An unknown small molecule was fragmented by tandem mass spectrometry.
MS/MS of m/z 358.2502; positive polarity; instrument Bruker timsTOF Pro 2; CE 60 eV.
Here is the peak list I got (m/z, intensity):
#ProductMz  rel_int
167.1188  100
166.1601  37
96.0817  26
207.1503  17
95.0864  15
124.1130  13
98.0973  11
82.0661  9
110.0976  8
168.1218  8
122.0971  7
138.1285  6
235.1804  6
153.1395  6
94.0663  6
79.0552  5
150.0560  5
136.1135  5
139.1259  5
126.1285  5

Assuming [M+H]+, subtracting the adduct gives 358.2502 - 1.0073 = 357.2429 Da for the neutral.
Candidate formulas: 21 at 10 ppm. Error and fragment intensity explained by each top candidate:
C18H32FN3O3 +0.4 ppm, 83%
C21H31N3O2 +3.6 ppm, 83%
C18H35N3O2S -5.8 ppm, 81%
C14H28FN9O +7.9 ppm, 85%
Tie-break: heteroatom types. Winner C21H31N3O2 (+3.6 ppm, RDBE 8); runner-up C14H28FN9O needs more element kinds.
How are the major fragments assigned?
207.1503 C12H19N2O+, loss of C9H13NO
167.1188 C9H15N2O+, loss of C12H17NO
166.1601 C11H20N+, loss of C10H12N2O2
124.1130 C8H14N+, loss of C13H18N2O2
98.0973 C6H12N+, loss of C15H20N2O2
96.0817 C6H10N+, loss of C15H22N2O2
95.0864 C7H11+, loss of C14H21N3O2
It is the C21H31N3O2 compound drawn as O=C(c1noc2c1CCCC2)N1CCC2(CCN(CC3CCC3)CC2)C1.
